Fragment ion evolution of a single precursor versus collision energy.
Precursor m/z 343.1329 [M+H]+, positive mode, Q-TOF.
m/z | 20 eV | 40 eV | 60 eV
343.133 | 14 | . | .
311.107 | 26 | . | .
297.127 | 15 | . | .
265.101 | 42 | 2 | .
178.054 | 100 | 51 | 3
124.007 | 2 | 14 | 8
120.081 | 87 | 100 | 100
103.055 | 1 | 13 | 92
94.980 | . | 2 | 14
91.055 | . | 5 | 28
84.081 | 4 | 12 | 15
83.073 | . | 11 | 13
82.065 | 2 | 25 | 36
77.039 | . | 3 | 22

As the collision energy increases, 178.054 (C6H12NO3S+) gives way to 120.081 (C8H10N+) as the dominant ion.
{"fragments": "311.107 C14H19N2O4S+; 297.127 C14H21N2O3S+; 265.101 C13H17N2O2S+; 178.054 C6H12NO3S+; 124.007 C2H6NO3S+; 120.081 C8H10N+; 103.055 C8H7+; 91.055 C7H7+", "formula": "C15H22N2O5S", "smiles": "COC1CCN(S(=O)(=O)NC(Cc2ccccc2)C(=O)O)CC1", "name": "(2S)-2-{[(4-methoxypiperidin-1-yl)sulfonyl]amino}-3-phenylpropanoic acid"}
